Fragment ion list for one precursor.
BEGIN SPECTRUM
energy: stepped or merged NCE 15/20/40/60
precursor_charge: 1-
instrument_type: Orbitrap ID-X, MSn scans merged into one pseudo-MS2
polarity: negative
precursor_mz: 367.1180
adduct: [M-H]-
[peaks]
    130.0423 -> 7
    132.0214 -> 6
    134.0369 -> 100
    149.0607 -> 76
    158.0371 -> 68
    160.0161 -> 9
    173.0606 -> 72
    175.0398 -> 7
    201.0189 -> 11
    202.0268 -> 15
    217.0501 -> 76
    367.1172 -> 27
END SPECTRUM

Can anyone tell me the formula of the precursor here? C21H19O6-. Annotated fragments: 217.0501 C12H9O4-; 202.0268 C11H6O4-; 201.0189 C11H5O4-; 173.0606 C11H9O2-; 160.0161 C9H4O3-; 158.0371 C10H6O2-; 149.0607 C9H9O2-; 134.0369 C8H6O2-. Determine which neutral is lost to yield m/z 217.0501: C9H10O2. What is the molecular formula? C21H20O6. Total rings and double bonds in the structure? 12. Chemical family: Diarylheptanoids / Linear diarylheptanoids. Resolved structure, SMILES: COc1cc(C=CC(=O)CC(=O)C=Cc2ccc(O)c(OC)c2)ccc1O. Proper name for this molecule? curcumin. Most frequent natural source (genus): Curcuma.
